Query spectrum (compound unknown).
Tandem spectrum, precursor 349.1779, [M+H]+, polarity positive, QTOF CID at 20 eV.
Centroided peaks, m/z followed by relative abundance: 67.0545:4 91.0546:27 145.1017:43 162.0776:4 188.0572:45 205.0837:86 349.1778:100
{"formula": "C19H20N6O", "smiles": "O=C(Nc1cnn(-c2ncccn2)c1)NC(c1ccccc1)C1CCC1"}
